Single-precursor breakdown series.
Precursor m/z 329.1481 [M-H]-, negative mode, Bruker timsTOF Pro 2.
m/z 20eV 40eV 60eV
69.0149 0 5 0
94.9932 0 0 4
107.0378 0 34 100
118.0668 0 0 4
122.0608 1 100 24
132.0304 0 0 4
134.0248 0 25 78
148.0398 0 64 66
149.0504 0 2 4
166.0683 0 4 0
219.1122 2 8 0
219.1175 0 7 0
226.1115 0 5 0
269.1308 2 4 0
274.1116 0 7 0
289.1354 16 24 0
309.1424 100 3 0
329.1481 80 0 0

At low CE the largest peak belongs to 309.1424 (C16H19F2N2O2-); by high CE, 107.0378 (C6H5NO-) is largest.
{"formula": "C16H21F3N2O2", "smiles": "COc1cccc(NC(=O)CN2CCC(C(F)(F)F)C2(C)C)c1"}
